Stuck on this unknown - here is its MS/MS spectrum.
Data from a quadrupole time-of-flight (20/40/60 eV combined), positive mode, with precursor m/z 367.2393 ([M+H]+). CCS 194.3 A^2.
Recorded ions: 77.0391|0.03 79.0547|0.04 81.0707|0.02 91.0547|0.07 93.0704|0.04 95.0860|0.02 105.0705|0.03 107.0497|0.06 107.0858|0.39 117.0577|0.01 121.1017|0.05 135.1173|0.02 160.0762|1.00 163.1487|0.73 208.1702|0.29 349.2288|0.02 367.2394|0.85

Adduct [M+H]+ -> M = 367.2393 - 1.0073 = 366.2320 Da
Within 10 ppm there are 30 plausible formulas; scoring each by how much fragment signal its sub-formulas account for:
C20H31FN2O3 +0.4 ppm, 99%
C23H30N2O2 +3.5 ppm, 99%
C20H34N2O2S -5.7 ppm, 99%
Tied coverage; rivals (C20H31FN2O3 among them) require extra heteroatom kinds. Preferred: C23H30N2O2, +3.5 ppm, RDBE 10.
Top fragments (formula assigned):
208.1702 C13H22NO+, loss of C10H9NO
163.1487 C12H19+, loss of C11H12N2O2
160.0762 C10H10NO+, loss of C13H21NO
121.1017 C9H13+, loss of C14H18N2O2
107.0858 C8H11+, loss of C15H20N2O2
Suggested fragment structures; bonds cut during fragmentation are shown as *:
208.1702 *NC(=O)C12CC3CC(C)(CC(C)(C3)C1)C2
163.1487 *C12CC3CC(C)(C1)CC(C)(C3)C2
160.0762 *CCc1nc2c(C)cccc2o1
Top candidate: 3,5-dimethyl-N-[2-(4-methyl-1,3-benzoxazol-2-yl)ethyl]adamantane-1-carboxamide, C23H30N2O2, SMILES Cc1cccc2oc(CCNC(=O)C34CC5CC(C)(CC(C)(C5)C3)C4)nc12
